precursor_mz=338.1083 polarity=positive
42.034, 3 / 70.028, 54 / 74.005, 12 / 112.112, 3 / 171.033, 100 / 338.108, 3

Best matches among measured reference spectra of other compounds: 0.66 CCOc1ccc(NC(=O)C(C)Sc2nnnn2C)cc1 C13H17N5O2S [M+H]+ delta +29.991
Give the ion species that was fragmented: [M+H]+
Molecular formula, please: C17H15N5OS
Which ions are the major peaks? 171.033 C5H7N4OS+
Putative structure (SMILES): CC(Sc1nnnn1C)C(=O)n1c2ccccc2c2ccccc21
Name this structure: 1-(9H-carbazol-9-yl)-2-[(1-methyl-1H-tetrazol-5-yl)sulfanyl]propan-1-one
Which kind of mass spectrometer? Orbitrap ID-X
Energy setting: NCE 20%
